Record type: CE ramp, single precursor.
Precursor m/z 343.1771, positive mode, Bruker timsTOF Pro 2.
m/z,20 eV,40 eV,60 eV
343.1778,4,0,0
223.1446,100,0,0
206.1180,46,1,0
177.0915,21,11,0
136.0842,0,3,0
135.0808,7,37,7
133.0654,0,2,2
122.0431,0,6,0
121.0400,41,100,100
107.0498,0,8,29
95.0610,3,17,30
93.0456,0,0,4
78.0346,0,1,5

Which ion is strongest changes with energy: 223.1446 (C12H19N2O2+) at the low end, 121.0400 (C6H5N2O+) at the high end.
Q: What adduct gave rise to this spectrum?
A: [M+H]+
Q: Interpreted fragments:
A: 223.1446 C12H19N2O2+, 206.1180 C12H16NO2+, 177.0915 C11H13O2+, 135.0808 C9H11O+, 121.0400 C6H5N2O+, 107.0498 C7H7O+, 95.0610 C5H7N2+
Q: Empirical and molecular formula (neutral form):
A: C18H22N4O3
Q: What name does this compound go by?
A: 2-[(4-ethoxyphenyl)methyl]-3-{[(pyridin-4-yl)carbamoyl]amino}propanamide
Q: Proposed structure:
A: CCOc1ccc(CC(CNC(=O)Nc2ccncc2)C(N)=O)cc1
